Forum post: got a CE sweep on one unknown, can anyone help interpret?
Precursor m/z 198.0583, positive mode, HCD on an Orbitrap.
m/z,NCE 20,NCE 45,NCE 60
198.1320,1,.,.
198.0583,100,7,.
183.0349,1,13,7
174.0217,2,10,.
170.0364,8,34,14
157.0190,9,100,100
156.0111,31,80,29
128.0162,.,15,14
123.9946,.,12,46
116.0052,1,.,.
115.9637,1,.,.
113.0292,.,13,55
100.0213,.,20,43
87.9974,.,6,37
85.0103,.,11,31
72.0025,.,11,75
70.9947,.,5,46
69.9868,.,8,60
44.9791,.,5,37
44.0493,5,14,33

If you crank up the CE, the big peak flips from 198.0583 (C9H12NO2S+) to 157.0190 (C6H7NO2S+).
Q: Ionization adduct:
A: [M+H]+
Q: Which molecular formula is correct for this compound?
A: C9H11NO2S
Q: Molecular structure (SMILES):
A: Cc1nc(CC2CC2)sc1C(=O)O
